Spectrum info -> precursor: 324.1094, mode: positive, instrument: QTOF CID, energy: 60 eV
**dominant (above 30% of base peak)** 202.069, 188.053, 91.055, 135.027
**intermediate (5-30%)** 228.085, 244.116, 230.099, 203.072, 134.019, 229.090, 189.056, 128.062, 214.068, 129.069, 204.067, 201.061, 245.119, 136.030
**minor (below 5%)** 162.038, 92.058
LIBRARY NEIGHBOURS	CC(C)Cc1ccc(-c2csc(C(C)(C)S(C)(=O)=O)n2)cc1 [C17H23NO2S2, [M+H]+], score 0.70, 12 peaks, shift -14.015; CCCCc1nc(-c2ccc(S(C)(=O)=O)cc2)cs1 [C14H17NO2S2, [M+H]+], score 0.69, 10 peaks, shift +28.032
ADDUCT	[M+H]+
FORMULA	C16H21NO2S2
SMILES	CC(C)c1ccc(-c2csc(C(C)(C)S(C)(=O)=O)n2)cc1
